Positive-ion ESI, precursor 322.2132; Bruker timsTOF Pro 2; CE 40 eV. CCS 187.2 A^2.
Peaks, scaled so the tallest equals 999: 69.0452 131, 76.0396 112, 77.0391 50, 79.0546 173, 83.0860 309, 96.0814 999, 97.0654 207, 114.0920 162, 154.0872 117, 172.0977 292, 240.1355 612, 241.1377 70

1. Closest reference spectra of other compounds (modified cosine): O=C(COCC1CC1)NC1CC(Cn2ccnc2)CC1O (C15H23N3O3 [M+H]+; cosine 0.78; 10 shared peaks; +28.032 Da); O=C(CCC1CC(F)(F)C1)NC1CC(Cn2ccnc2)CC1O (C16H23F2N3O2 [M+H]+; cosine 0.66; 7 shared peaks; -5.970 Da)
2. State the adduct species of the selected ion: [M+H]+
3. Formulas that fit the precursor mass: C17H27N3O3 (+2.1 ppm), C16H32ClNO3 (-3.6 ppm), C12H28ClN7O (+4.8 ppm), C12H25F2N7O (-9.2 ppm), C15H26F3N3O (+9.7 ppm); 15 CHNOPSFCl formulas within 10 ppm
4. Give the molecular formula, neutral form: C17H27N3O3
5. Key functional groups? amide, alcohol, imidazole
6. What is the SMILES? CC1(OCC(=O)NC2CC(Cn3ccnc3)CC2O)CCCC1
